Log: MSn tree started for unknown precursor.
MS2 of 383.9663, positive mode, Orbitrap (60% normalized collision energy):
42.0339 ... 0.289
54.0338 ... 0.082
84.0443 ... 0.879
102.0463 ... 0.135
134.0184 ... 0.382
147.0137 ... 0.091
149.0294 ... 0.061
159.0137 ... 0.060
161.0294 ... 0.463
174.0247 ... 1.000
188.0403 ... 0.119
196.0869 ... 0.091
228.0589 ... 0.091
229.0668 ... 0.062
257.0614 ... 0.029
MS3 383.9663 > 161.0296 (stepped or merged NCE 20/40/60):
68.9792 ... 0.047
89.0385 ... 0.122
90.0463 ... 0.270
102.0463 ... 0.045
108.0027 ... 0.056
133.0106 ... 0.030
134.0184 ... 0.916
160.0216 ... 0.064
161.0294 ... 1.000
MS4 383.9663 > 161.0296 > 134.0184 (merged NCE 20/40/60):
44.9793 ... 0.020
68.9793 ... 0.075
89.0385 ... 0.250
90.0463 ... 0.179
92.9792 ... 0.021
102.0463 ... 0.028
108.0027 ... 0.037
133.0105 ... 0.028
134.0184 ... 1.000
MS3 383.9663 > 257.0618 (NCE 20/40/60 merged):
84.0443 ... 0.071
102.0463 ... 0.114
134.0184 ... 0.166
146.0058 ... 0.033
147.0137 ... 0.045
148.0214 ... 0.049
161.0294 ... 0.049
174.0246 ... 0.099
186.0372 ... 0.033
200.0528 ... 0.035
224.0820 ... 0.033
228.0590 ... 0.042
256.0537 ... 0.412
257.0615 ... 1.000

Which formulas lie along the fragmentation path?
C13H11IN3OS+ -(C4H4IN2O)-> C9H7NS+ -(CHN)-> C8H6S+
C13H11IN3OS+ -(I)-> C13H11N3OS+
Question: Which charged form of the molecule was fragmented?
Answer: [M+H]+
Question: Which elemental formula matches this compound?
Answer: C13H10IN3OS
Question: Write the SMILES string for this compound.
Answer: CC1=NN(c2nc(-c3ccc(I)cc3)cs2)C(=O)C1
Question: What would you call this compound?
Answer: 2-[4-(4-Iodo-phenyl)-thiazol-2-yl]-5-methyl-2,4-dihydro-pyrazol-3-one
